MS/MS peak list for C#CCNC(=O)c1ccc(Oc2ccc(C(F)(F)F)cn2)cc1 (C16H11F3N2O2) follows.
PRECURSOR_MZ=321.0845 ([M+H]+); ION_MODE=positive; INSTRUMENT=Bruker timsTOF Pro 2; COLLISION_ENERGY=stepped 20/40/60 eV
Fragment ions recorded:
| m/z | rel. int. | ion |
|---|---|---|
| 141.0581 | 115 |  |
| 146.0223 | 125 | C6H3F3N+ |
| 190.0472 | 71 |  |
| 218.0420 | 89 |  |
| 238.0487 | 738 | C12H7F3NO+ |
| 240.0643 | 91 | C12H9F3NO+ |
| 266.0438 | 639 | C13H7F3NO2+ |
| 321.0851 | 999 | C16H12F3N2O2+ |
